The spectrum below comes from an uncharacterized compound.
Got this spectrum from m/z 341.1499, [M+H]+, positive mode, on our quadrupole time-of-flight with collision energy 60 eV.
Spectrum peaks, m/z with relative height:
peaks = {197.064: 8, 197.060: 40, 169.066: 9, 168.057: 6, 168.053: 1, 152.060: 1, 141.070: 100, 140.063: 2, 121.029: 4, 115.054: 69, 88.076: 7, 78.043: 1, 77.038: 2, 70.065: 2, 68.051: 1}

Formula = C19H20N2O4
Smiles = c1cccc(Oc2ccc(C(=O)NCC(=O)N3CCOCC3)cc2)c1
Name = N-[2-(morpholin-4-yl)-2-oxoethyl]-4-phenoxybenzamide
